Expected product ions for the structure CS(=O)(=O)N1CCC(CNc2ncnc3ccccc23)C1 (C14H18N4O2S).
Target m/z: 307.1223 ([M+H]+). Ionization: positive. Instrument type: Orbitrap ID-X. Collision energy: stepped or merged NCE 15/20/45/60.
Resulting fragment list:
307.1227:100 158.0714:57 146.0714:17 159.0792:16 130.0527:12 186.1028:10 84.0807:9 131.0604:6 170.0714:3 184.0873:3 82.0651:2
